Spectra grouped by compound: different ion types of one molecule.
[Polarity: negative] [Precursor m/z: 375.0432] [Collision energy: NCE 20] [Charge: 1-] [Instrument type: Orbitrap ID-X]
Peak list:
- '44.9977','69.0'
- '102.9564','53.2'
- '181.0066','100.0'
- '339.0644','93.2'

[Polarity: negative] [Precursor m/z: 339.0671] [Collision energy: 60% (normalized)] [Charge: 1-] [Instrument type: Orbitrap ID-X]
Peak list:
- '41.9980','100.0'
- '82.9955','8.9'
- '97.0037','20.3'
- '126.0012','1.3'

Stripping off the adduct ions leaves 340.0738 from 375.0432 as [M+Cl]-; 340.0744 from 339.0671 as [M-H]-.
- What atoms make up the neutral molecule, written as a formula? C15H12N6O2S
- Identify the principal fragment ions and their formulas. from the [M-H]- precursor, 82.9955 C4H3S-; 41.9980 CNO-
- Annotated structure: Cn1nnc2ccc(-c3noc(CNC(=O)c4cccs4)n3)cc21
